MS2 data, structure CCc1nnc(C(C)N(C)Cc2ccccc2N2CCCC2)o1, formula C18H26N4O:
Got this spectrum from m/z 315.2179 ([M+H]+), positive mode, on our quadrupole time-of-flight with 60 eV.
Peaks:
strong (>30%): 91.055 [C7H7+] 118.066 [C8H8N+] 160.113 [C11H14N+]
medium (5-30%): 117.058 [C8H7N+] 130.066 [C9H8N+] 131.073 [C9H9N+] 132.081 [C9H10N+] 143.074 [C10H9N+] 144.080 [C10H10N+] 145.089 [C10H11N+] 158.097 [C11H12N+]
weak (<5%): 106.065 [C7H8N+]
CCS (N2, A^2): 173.4
